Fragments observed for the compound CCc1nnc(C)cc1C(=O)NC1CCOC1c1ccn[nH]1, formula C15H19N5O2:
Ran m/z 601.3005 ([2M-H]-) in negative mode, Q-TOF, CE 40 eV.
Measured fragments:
peak;mass;Relative;Annotation
1;300.1472;100;C15H18N5O2-
2;270.1354;21;C14H16N5O-
3;178.0623;4;C8H8N3O2-
CCS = 237.1
